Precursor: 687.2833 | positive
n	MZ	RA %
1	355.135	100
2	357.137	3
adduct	[2M+Na]+
formula	C14H19F3N4O2
instrument	Bruker timsTOF Pro 2
collision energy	20/40/60 eV combined
ccs	239.4
